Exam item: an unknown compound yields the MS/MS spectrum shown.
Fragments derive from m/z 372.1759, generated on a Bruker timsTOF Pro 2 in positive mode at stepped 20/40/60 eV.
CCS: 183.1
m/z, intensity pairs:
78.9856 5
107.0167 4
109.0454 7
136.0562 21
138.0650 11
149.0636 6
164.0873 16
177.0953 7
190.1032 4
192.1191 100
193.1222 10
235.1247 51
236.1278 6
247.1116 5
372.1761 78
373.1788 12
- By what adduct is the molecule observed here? [M+H]+
- Suggest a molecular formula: C17H26FN3O3S
- Tentative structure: Cc1cc(F)ccc1N1CCCC(NC(=O)N(C)CCS(C)(=O)=O)C1
